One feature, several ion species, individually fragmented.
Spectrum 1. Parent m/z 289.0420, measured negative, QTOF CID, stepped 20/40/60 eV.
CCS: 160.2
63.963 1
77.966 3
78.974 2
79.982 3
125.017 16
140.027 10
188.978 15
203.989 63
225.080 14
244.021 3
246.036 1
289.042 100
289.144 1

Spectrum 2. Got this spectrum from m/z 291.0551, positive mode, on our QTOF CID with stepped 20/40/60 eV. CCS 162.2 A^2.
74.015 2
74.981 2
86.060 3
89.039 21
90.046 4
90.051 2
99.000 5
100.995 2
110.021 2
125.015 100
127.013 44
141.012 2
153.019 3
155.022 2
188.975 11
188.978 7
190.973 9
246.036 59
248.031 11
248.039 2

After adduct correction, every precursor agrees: 290.0493 from 289.0420 as [M-H]-; 290.0478 from 291.0551 as [M+H]+.
1. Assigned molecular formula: C11H15ClN2O3S
2. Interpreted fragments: from the [M-H]- precursor, 203.989 C7H7ClNO2S-, 188.978 C7H6ClO2S-, 125.017 C7H6Cl-, 79.982 H2NO2S-, 77.966 NO2S-
3. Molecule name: 2-(4-chloro-2-methylbenzenesulfonamido)-2-methylpropanamide
4. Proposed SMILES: Cc1cc(Cl)ccc1S(=O)(=O)NC(C)(C)C(N)=O
